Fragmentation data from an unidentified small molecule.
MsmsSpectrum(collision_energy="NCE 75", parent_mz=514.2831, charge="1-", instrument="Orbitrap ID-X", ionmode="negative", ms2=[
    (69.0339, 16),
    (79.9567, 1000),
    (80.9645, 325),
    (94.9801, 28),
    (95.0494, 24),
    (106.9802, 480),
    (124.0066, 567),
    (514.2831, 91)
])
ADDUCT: [M-H]-
FORMULA: C26H45NO7S
SMILES: CC(CCC(=O)NCCS(=O)(=O)O)C1CCC2C3C(O)CC4CC(O)CCC4(C)C3CC(O)C12C
